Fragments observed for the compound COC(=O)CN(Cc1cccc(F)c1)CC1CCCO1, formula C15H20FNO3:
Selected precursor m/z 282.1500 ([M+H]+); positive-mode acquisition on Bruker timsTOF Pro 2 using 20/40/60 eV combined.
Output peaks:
|M/Z|height [%]|assignment|
|:-:|:-:|:-:|
|83.030|14||
|85.066|4|C5H9O+|
|109.045|100|C7H6F+|
|156.102|3|C8H14NO2+|
|172.098|4|C8H14NO3+|
|198.093|3|C10H13FNO2+|
|222.129|22|C13H17FNO+|
|282.150|33|C15H21FNO3+|
Collision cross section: 162.6
